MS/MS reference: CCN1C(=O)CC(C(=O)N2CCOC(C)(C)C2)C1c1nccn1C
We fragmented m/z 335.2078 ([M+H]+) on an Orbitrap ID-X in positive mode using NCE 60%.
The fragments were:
42.034(11%) (C2H4N+) | 55.054(15%) (C4H7+) | 70.028(100%) (C3H4NO+) | 73.064(54%) (C4H9O+) | 83.060(46%) (C4H7N2+) | 88.039(9%) (C3H6NO2+) | 97.076(12%) (C5H9N2+) | 119.060(30%) (C7H7N2+) | 121.076(21%) (C7H9N2+) | 123.055(9%) (C6H7N2O+) | 138.055(17%) (C7H8NO2+) | 138.102(36%) (C7H12N3+) | 142.086(15%) (C7H12NO2+) | 147.055(9%) (C8H7N2O+) | 175.050(7%) (C9H7N2O2+) | 192.113(7%) (C10H14N3O+)
